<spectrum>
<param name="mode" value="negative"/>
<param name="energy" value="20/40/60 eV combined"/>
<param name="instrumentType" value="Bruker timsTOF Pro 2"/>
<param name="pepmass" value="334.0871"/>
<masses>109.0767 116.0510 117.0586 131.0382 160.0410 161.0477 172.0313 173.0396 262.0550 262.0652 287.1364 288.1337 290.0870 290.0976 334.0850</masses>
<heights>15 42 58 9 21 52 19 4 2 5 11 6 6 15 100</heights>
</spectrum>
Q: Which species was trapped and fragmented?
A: [M-H]-
Q: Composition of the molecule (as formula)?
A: C15H17N3O4S
Q: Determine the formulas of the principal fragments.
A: 290.0976 C14H16N3O2S-, 172.0313 C6H8N2O2S-, 161.0477 C9H7NO2-, 160.0410 C9H6NO2-, 131.0382 C8H5NO-, 117.0586 C8H7N-, 116.0510 C8H6N-, 109.0767 C6H9N2-
Q: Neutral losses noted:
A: CO2 (carbon dioxide) to 290.0976
Q: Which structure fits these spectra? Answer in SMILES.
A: CCn1cc(S(=O)(=O)N2CCc3cc(C(=O)O)ccc32)nc1C
